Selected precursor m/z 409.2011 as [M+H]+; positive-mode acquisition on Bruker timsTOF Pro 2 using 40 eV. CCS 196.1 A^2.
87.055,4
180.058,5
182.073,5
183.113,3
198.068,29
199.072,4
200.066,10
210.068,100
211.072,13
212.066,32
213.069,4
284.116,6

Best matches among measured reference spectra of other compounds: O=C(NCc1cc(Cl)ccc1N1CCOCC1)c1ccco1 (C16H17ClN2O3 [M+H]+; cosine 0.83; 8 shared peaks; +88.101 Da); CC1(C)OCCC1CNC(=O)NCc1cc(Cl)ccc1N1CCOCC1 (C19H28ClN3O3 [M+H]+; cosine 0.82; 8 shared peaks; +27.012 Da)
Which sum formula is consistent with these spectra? C20H29ClN4O3
Give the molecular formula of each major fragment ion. 284.116 C13H19ClN3O2+, 210.068 C11H13ClNO+, 198.068 C10H13ClNO+
Structure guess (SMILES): C1CCC(CNC(=O)NCC(=O)NCc2cc(Cl)ccc2N2CCOCC2)C1
